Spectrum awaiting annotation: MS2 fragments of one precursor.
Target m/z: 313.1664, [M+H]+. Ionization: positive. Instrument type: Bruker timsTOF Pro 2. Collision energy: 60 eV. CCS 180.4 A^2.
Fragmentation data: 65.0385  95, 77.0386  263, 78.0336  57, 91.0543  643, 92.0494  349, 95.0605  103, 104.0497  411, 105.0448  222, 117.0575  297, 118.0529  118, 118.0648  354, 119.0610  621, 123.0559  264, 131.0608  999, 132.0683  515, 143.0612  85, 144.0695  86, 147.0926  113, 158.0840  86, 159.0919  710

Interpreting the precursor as [M+H]+ gives M = 313.1664 - 1.0073, i.e. 312.1591 Da.
Tolerance 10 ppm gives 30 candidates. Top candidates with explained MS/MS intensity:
C17H20N4O2 +1.6 ppm, 100%
C12H21ClN8 +4.3 ppm, 99%
C10H17FN10O +6.5 ppm, 100%
Rather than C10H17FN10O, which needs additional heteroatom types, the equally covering C17H20N4O2 is selected (+1.6 ppm, RDBE 10).
Formulas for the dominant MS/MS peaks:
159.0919 C10H11N2+, loss of C7H10N2O2
132.0683 C8H8N2+, loss of C9H13N2O2
131.0608 C8H7N2+, loss of C9H14N2O2
119.0610 C7H7N2+, loss of C10H14N2O2
104.0497 C7H6N+, loss of C10H15N3O2
Matched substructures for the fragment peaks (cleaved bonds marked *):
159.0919 *Cc1nc2ccccc2n1CC
119.0610 *c1nc2ccccc2n1*
Output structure CCn1c(CNc2ccc(OCCO)nc2)nc2ccccc21, formula C17H20N4O2.
